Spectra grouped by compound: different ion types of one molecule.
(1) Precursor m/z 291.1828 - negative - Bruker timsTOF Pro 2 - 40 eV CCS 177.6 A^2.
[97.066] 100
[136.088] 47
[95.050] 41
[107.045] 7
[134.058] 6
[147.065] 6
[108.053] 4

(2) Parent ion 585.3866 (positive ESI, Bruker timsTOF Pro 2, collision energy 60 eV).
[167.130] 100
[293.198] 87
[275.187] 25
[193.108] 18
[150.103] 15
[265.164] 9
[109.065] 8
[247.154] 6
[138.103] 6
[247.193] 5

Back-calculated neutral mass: 292.1901 from 291.1828 as [M-H]-; 292.1897 from 585.3866 as [2M+H]+.
- Give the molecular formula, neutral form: C15H24N4O2
- Write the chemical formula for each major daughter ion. from the [M-H]- precursor, 136.088 C7H10N3-; 97.066 C6H9O-; 95.050 C6H7O-
- Suggested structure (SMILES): Cn1c(CNC(=O)C2(O)CCCCC2)nnc1C1CCC1
